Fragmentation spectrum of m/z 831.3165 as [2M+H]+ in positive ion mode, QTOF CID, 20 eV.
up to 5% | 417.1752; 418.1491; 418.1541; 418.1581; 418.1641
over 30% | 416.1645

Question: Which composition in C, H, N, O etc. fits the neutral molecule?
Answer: C21H25N3O4S
